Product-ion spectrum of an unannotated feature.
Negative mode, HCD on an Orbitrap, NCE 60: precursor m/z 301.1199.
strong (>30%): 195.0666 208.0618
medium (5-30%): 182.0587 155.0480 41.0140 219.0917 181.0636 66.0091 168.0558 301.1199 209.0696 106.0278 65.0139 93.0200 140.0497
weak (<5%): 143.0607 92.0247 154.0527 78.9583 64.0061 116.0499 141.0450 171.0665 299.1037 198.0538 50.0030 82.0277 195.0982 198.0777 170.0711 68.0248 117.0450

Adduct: [M-H]-
Formula: C17H14N6
Smiles: c1ccc(-c2cc(NCc3cccnc3)n3ncnc3n2)cc1
